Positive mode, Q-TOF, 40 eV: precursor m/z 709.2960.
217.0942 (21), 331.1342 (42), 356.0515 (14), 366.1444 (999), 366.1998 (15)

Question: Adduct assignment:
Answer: [2M+Na]+
Question: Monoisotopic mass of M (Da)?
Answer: 343.1532
Question: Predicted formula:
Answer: C18H21N3O4
Question: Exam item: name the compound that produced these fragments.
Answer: 2-{4-[5-methyl-1-(2-methylphenyl)-1H-pyrazole-4-carbonyl]morpholin-2-yl}acetic acid
Question: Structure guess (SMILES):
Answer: Cc1ccccc1-n1ncc(C(=O)N2CCOC(CC(=O)O)C2)c1C
